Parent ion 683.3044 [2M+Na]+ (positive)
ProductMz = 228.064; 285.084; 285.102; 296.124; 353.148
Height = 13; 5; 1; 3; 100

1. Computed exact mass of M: 330.1580
2. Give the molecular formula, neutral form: C18H22N2O4
3. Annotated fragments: 353.148 C18H22N2NaO4+, 285.084 C13H14N2NaO4+, 228.064 C11H11NNaO3+
4. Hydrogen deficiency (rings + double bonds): 9
5. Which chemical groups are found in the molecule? amide, methoxy, benzene ring
6. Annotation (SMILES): COc1ccc(OC)c(-c2cc(C(=O)N(C)C(C)C3CC3)no2)c1
7. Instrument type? Bruker timsTOF Pro 2
8. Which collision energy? 60 eV
9. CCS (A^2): 260.2
